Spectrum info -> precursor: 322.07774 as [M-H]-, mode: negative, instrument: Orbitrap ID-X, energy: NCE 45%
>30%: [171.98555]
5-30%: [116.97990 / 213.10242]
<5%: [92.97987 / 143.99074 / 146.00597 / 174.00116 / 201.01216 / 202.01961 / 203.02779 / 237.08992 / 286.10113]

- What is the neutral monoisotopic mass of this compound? 323.0859
- Write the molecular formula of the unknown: C15H18ClN3OS
- 2D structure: CNC1CCCN(C(=O)c2c[nH]cc2-c2ccc(Cl)s2)C1
